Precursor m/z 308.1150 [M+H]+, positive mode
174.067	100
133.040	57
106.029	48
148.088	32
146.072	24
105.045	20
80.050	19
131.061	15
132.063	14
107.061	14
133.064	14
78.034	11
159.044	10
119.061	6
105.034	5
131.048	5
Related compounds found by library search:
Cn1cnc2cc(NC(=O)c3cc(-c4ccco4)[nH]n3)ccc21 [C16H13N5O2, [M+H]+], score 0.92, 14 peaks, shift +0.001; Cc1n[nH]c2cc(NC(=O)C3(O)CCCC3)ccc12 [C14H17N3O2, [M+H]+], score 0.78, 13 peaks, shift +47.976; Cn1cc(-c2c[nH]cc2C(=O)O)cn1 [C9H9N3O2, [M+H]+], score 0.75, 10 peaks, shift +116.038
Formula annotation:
C16H13N5O2
Fragment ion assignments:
174.067 C9H8N3O+, 148.088 C8H10N3+, 146.072 C8H8N3+, 133.040 C7H5N2O+, 131.061 C8H7N2+, 119.061 C7H7N2+, 107.061 C6H7N2+, 105.045 C6H5N2+
Molecular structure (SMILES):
Cn1cnc2ccc(NC(=O)c3cc(-c4ccco4)[nH]n3)cc21
Chemical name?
5-(furan-2-yl)-N-(1-methyl-1H-1,3-benzodiazol-6-yl)-1H-pyrazole-3-carboxamide
Instrument:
Bruker timsTOF Pro 2
CE:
60 eV
CCS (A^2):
178.4
